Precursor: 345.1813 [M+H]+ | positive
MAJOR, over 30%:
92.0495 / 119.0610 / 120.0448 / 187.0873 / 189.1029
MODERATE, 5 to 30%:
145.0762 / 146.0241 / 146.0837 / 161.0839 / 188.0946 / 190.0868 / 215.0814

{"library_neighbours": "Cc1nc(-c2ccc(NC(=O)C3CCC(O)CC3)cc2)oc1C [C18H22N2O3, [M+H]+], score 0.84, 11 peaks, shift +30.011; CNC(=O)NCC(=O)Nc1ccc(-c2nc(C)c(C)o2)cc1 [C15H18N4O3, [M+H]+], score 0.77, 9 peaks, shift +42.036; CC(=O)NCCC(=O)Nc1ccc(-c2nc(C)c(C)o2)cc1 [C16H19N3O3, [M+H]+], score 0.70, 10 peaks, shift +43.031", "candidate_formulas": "C19H24N2O4 (+1.2 ppm), C12H21FN8O3 (+5.7 ppm), C19H27ClF2O (+6.3 ppm), C19H24F4O (-6.7 ppm), C11H25FN4O7 (+9.6 ppm); 51 CHNOPSFCl formulas within 10 ppm", "formula": "C19H24N2O4", "precursor_ion": "C19H25N2O4+", "smiles": "Cc1nc(-c2ccc(NC(=O)CCOC3CCOCC3)cc2)oc1C", "instrument": "Bruker timsTOF Pro 2", "collision_energy": "60 eV", "ccs": "194.5"}
